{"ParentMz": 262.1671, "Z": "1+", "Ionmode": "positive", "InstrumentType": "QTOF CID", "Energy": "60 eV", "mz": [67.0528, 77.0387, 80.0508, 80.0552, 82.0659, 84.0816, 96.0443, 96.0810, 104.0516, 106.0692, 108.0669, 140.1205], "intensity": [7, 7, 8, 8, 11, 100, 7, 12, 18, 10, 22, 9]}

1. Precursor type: [M+H-H2O]+
2. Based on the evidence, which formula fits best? C13H21N5O2
3. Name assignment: 2-(1-hydroxycyclobutyl)-1-{2-[(2H-1,2,3,4-tetrazol-5-yl)methyl]piperidin-1-yl}ethan-1-one
4. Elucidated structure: O=C(CC1(O)CCC1)N1CCCCC1Cc1nn[nH]n1
